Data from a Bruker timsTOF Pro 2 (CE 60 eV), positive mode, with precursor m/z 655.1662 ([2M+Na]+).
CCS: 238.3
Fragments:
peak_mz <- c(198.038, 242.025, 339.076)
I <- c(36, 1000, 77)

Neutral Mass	316.0882
Formula	C16H16N2O3S
Smiles	n1c(C(=O)N(CC(=O)O)C2CC2)csc1-c1ccccc1C
